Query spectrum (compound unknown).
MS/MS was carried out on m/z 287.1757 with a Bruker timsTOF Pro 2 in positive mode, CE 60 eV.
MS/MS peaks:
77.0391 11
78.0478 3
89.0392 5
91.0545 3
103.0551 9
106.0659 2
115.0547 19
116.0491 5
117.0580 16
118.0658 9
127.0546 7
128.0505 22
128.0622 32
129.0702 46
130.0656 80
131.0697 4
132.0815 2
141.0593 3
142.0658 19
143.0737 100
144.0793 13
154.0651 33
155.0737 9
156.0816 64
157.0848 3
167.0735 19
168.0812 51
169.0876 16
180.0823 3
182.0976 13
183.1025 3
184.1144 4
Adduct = [M+H]+
Neutral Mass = 286.1681
Precursor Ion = C17H23N2O2+
Formula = C17H22N2O2
Groups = carboxylic acid, tertiary amine, benzene ring, indole, piperidine
Smiles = O=C(O)CCCN1CCCCC1c1cc2ccccc2[nH]1
